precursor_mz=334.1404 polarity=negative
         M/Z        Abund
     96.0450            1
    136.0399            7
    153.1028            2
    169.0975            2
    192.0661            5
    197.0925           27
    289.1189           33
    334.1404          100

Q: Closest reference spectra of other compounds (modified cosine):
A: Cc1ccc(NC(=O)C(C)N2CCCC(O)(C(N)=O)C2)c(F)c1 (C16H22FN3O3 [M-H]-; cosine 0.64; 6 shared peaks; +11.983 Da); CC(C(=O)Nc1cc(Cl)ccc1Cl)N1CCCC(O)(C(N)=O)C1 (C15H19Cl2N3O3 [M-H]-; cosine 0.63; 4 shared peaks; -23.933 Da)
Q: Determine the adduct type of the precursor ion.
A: [M-H]-
Q: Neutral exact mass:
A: 335.1481
Q: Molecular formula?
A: C16H21N3O5
Q: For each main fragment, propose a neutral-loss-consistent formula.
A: 289.1189 C15H17N2O4-; 197.0925 C9H13N2O3-; 192.0661 C10H10NO3-; 136.0399 C7H6NO2-
Q: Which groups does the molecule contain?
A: amide, alcohol, tertiary amine, benzene ring, piperidine
Q: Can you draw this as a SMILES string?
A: CC(C(=O)Nc1ccc2c(c1)OCO2)N1CCCC(O)(C(N)=O)C1
Q: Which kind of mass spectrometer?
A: Orbitrap ID-X
Q: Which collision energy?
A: NCE 20%
